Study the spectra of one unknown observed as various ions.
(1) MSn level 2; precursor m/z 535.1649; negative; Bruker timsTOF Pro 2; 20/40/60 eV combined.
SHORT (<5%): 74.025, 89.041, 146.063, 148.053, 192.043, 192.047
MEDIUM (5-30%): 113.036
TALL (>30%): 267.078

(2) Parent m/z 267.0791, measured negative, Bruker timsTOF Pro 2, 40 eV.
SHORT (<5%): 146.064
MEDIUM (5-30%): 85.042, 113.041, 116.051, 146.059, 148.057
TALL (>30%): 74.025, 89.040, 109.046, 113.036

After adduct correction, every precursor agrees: 268.0861 from 535.1649 as [2M-H]-, 268.0864 from 267.0791 as [M-H]-.
1. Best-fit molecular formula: C12H13FN2O4
2. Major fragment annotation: from the [M-H]- precursor, 148.057 C9H7FN-; 113.036 C4H5N2O2-; 109.046 C7H6F-; 89.040 C7H5-; 74.025 C2H4NO2-
3. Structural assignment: Cc1ccc(F)c(C(=O)NCC(=O)NCC(=O)O)c1
